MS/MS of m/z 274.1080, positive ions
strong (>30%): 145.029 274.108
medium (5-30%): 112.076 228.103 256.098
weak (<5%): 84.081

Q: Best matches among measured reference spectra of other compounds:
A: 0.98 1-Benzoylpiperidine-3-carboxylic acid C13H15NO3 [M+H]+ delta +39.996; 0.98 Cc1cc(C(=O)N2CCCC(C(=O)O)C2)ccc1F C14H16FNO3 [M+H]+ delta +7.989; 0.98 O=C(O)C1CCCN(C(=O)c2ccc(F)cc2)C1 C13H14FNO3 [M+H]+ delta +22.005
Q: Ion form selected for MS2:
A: [M+H]+
Q: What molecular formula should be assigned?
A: C15H15NO4
Q: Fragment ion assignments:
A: 256.098 C15H14NO3+; 228.103 C14H14NO2+; 145.029 C9H5O2+; 112.076 C6H10NO+; 84.081 C5H10N+
Q: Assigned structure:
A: O=C(O)C1CCCN(C(=O)c2coc3ccccc23)C1
Q: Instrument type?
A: Bruker timsTOF Pro 2
Q: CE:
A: 20 eV
Q: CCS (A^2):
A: 157.1
